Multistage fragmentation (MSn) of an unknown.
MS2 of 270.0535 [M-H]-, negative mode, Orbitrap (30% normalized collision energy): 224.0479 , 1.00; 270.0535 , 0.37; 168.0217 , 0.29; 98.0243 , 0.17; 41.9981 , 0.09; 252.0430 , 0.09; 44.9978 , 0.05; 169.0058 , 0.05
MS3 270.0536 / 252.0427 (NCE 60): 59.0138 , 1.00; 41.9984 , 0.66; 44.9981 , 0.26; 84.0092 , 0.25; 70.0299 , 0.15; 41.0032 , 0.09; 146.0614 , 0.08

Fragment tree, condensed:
C12H13ClNO4-, minus H2O gives C12H11ClNO3-
{"formula": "C12H14ClNO4", "smiles": "Cc1ccc(C(=O)NCC(C)(O)C(=O)O)cc1Cl"}
